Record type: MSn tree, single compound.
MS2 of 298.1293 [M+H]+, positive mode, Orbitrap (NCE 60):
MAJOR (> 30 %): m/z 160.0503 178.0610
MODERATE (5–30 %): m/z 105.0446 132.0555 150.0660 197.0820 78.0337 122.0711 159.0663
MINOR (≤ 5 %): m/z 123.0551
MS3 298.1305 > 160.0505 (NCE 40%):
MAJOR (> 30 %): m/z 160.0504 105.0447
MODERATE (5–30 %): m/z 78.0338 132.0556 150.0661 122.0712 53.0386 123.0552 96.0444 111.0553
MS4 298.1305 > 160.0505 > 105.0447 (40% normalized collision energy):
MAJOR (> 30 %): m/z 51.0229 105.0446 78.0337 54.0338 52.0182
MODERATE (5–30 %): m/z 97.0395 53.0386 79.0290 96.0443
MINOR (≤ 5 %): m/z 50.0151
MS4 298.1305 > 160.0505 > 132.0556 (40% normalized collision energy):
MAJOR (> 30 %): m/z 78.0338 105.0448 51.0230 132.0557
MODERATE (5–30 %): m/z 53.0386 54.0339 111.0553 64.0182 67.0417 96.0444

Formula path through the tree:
C15H16N5O2+ -(C7H10N2O)-> C8H6N3O+ -(C2HNO)-> C6H5N2+
C15H16N5O2+ -(C7H10N2O)-> C8H6N3O+ -(CO)-> C7H6N3+
Neutral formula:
C15H15N5O2
Best-matching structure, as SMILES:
O=C(Nc1cccnc1OCC)c1cnn2ccc(C)nc12
